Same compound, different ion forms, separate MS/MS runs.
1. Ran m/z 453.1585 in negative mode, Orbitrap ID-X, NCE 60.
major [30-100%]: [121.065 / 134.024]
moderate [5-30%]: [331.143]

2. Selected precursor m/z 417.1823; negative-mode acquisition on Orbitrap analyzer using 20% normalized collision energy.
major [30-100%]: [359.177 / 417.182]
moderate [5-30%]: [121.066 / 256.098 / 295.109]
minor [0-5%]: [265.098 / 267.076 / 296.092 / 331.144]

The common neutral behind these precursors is 418.1891 from 453.1585 as [M+Cl]-; 418.1896 from 417.1823 as [M-H]-.
Question: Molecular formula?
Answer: C25H26N2O4
Question: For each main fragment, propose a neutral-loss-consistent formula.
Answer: from the [M-H]- precursor, 359.177 C23H23N2O2-, 296.092 C17H14NO4-, 295.109 C17H15N2O3-, 121.066 C8H9O-
Question: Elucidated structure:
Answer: CCOc1ccccc1NC(=O)c1cccc(NC(=O)COc2c(C)cccc2C)c1
Question: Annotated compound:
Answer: 3-{[(2,6-dimethylphenoxy)acetyl]amino}-N-(2-ethoxyphenyl)benzamide
